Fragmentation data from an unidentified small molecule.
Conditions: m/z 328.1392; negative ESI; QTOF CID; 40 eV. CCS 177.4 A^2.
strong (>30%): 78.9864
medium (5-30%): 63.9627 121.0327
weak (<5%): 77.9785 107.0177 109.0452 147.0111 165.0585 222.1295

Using [M-H]-, the arithmetic 328.1392 + 1.0073 gives 329.1465 Da for M.
Of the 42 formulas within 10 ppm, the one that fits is C16H24FNO3S (+1.2 ppm, RDBE 5).
Here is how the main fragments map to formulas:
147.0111 C5H7O3S-, loss of C11H16FN
121.0327 C4H9O2S-, loss of C12H14FNO
78.9864 CH3O2S-, loss of C15H20FNO
63.9627 O2S-, loss of C16H23FNO
Substructure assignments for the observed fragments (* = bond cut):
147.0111 *C(=O)CS(=O)(=O)C(C)C
121.0327 *CS(=O)(=O)C(C)C
78.9864 *CS(*)(=O)=O
The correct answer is N-[1-(3-fluorophenyl)-2,2-dimethylpropyl]-2-(propane-2-sulfonyl)acetamide, C16H24FNO3S, SMILES CC(C)S(=O)(=O)CC(=O)NC(c1cccc(F)c1)C(C)(C)C.
